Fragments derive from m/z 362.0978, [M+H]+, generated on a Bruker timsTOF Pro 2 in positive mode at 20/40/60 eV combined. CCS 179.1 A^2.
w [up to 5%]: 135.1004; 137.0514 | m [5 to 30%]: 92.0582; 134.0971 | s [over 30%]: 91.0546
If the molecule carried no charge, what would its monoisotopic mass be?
361.0896
Report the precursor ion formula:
C17H17FN3O3S+
For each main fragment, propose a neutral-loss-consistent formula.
91.0546 C7H7+
What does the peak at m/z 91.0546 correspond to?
C7H7+
Loss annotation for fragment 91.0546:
C10H10FN3O3S
Which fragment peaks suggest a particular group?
91.0546 = benzyl/tropylium
Provide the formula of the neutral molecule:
C17H16FN3O3S
Q: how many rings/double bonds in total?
11
List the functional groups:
sulfonamide, benzene ring, aryl fluoride
Deduced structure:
CC(NS(=O)(=O)Cc1ccccc1)c1nc(-c2ccc(F)cc2)no1
